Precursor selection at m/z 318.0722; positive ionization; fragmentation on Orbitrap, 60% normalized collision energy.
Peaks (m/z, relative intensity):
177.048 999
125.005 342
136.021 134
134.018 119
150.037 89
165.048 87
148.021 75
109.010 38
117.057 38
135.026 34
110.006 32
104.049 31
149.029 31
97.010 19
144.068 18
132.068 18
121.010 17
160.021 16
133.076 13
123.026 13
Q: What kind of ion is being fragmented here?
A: [M+H]+
Q: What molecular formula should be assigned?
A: C15H15N3OS2
Q: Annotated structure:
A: Cc1csc(C(=O)NCc2cc(-c3cccs3)nn2C)c1
